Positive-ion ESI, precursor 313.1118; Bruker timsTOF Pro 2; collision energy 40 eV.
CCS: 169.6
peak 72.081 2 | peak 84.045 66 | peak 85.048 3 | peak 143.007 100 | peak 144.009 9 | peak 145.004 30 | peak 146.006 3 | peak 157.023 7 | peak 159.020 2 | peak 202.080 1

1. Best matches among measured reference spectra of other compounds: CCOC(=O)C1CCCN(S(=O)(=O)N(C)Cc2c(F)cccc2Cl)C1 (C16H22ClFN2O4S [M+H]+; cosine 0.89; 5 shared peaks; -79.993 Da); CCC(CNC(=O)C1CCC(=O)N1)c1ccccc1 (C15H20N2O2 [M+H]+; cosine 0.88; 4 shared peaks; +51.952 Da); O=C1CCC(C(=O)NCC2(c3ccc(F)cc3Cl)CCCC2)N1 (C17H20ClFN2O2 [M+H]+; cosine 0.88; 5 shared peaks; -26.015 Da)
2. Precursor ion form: [M+H]+
3. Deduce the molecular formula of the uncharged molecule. C15H18ClFN2O2
4. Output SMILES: CC(C)(CNC(=O)C1CCC(=O)N1)c1c(F)cccc1Cl
